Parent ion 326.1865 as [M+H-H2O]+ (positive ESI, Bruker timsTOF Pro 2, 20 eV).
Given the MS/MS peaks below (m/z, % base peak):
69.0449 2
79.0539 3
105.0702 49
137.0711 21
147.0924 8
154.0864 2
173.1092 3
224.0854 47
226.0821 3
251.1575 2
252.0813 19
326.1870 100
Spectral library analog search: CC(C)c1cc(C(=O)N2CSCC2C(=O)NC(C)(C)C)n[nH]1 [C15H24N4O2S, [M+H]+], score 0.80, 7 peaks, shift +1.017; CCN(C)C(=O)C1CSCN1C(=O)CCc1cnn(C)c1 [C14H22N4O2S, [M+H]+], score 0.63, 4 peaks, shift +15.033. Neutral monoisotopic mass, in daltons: 343.1896. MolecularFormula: C19H25N3O3. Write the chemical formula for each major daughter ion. 147.0924 C9H11N2+, 137.0711 C7H9N2O+, 105.0702 C8H9+, 79.0539 C6H7+. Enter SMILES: Cc1ccccc1COCC(=O)NC1CC(Cn2cccn2)CC1O.
